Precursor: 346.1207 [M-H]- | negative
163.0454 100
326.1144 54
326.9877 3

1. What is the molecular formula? C17H18FN3O4
2. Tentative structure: COC1(c2nnc(COc3ccc4[nH]c(C)cc4c3F)o2)CCOC1
3. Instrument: Bruker timsTOF Pro 2
4. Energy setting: 20 eV
5. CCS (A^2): 194.0
